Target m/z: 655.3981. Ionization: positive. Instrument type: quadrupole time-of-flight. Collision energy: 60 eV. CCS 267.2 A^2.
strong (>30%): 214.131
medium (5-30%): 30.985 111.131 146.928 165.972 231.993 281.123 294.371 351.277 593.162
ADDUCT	[2M+H]+
FORMULA	C19H25N3O2
